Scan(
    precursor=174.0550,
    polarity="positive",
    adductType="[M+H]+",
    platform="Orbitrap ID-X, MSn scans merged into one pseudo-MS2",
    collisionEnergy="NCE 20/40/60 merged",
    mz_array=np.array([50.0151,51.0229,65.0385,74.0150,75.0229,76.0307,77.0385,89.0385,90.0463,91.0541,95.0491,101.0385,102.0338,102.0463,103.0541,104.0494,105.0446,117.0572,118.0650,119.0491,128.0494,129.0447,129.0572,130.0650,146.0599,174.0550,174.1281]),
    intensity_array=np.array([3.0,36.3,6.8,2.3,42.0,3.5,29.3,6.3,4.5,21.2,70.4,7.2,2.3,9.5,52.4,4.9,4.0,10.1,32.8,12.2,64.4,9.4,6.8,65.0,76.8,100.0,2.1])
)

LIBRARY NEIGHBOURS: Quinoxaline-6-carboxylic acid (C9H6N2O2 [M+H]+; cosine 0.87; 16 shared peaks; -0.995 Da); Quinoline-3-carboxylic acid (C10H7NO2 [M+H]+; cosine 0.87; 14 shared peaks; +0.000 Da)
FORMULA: C10H7NO2
FRAGMENTS: 146.0599 C9H8NO+, 130.0650 C9H8N+, 128.0494 C9H6N+
DIAGNOSTIC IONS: 77.0385 = phenyl
SMILES: O=C(O)c1ccnc2ccccc12
NAME: Quinoline-4-carboxylic acid
